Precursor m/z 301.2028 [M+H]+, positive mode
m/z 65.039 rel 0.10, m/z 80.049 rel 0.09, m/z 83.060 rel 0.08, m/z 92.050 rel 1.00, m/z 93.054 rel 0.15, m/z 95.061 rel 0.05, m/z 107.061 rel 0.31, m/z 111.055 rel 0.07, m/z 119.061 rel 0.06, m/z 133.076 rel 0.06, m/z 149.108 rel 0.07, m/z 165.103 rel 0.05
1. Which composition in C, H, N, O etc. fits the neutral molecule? C17H24N4O
2. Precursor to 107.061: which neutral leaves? C11H18N2O
3. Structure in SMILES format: c1cn(C)c(C2OCCC2CN(CC)Cc2ccncc2)n1
4. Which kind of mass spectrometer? Bruker timsTOF Pro 2
5. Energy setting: 60 eV
6. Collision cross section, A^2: 167.1
